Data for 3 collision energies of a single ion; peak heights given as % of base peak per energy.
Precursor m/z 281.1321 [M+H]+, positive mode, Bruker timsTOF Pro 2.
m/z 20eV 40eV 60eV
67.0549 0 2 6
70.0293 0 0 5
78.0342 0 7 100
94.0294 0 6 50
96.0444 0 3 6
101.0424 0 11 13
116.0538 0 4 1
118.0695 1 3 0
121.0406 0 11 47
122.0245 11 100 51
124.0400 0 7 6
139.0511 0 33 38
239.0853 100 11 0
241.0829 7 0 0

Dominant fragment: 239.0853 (C11H15N2O2S+) at low energy, 78.0342 (C5H4N+) at high energy.
Major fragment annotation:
239.0853 C11H15N2O2S+, 139.0511 C6H7N2O2+, 122.0245 C6H4NO2+, 121.0406 C6H5N2O+, 101.0424 C5H9S+, 94.0294 C5H4NO+, 78.0342 C5H4N+
Which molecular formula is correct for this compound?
C14H20N2O2S
Annotation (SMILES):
CC(C)Oc1ccc(C(=O)NC2CCSCC2)cn1
